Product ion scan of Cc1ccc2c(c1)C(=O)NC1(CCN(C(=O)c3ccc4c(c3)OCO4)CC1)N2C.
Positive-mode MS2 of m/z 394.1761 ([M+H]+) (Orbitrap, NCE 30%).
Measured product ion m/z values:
230.0813:10[C13H12NO3+] 229.1335:74[C14H17N2O+] 217.1335:4[C13H17N2O+] 212.1070:34[C14H14NO+] 211.1231:2[C14H15N2+] 200.1070:3[C13H14NO+] 184.1122:6[C13H14N+] 149.0233:35[C8H5O3+] 148.0757:100[C9H10NO+] 82.0651:2[C5H8N+]
